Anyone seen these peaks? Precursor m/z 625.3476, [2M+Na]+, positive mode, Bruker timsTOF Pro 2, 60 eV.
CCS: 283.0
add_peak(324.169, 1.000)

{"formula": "C17H23N3O2", "fragments": "324.169 C17H23N3NaO2+"}
